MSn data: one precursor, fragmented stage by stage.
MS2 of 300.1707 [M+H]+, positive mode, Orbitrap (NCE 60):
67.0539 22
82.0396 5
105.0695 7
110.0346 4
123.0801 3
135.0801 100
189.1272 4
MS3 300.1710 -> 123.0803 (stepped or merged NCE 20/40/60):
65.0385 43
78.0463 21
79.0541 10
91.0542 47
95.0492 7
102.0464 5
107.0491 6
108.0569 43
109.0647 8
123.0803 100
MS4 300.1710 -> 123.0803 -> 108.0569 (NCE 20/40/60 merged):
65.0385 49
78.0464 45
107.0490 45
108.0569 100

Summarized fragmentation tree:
C17H22N3O2+ -(C9H11N3O)-> C8H11O+ -(CH3)-> C7H8O+
{"formula": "C17H21N3O2", "smiles": "n1cc(NC(=O)C2(c3ccc(C)c(OC)c3)CCCC2)c[nH]1"}
